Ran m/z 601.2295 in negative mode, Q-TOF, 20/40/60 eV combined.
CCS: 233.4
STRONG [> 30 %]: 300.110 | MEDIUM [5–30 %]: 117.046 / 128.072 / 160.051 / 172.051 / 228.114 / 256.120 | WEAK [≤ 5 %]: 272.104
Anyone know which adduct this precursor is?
[2M-H]-
Uncharged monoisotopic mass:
301.1175
Based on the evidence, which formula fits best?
C14H15N5O3
SMILES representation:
CC1(C(=O)O)CCN(C(=O)c2ccc(-n3cnnn3)cc2)C1
